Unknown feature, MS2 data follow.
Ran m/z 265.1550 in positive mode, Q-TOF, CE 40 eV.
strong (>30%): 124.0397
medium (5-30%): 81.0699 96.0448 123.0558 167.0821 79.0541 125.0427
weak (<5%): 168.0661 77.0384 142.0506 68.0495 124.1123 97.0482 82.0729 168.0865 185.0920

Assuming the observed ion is [M+H]+, M is 265.1550 - 1.0073 = 264.1477 Da.
For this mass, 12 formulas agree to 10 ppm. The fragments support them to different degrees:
C14H20N2O3 +1.3 ppm, 92%
C7H20N8OS -1.3 ppm, 34%
C7H17FN8O2 +7.1 ppm, 40%
The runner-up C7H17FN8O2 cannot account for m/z 124.1123, which C14H20N2O3 explains as C8H14N+.
C14H20N2O3 is favoured by the fragmentation data (+1.3 ppm; RDBE 6).
My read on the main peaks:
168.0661 C8H10NO3+, loss of C6H11N
167.0821 C8H11N2O2+, loss of C6H10O
124.0397 C6H6NO2+, loss of C8H15NO
123.0558 C6H7N2O+, loss of C8H14O2
96.0448 C5H6NO+, loss of C9H15NO2
81.0699 C6H9+, loss of C8H12N2O3
79.0541 C6H7+, loss of C8H14N2O3
We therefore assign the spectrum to CCc1nc(C(=O)N2CCOC3(CCCC3)C2)co1, a compound of formula C14H20N2O3.
